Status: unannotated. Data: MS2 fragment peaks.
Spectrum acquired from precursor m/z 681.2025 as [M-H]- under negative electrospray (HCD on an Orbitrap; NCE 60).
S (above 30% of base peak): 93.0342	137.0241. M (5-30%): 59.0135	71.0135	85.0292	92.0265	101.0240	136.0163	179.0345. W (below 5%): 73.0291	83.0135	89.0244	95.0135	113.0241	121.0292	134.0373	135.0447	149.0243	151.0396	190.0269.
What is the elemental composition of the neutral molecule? C31H38O17. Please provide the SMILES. C1(CO)(OC2OC(COC(=O)c3ccc(O)cc3)C(O)C(O)C2O)OC(CO)C(O)C1OC(=O)C=Cc1cc(OC)c(OC)c(OC)c1. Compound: Tenuifoliside A.
